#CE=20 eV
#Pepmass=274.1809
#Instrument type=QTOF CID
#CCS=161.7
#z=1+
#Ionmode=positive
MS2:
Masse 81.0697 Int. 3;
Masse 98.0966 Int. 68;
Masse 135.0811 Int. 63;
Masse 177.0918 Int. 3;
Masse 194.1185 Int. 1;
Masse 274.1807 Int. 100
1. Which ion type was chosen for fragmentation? [M+H-CH3OH]+
2. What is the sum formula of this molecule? C18H27NO3
3. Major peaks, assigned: 135.0811 C9H11O+; 98.0966 C6H12N+
4. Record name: N-[1-(1-methoxycyclobutyl)ethyl]-3-(2-methoxyphenyl)butanamide
5. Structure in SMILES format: COc1ccccc1C(C)CC(=O)NC(C)C1(OC)CCC1
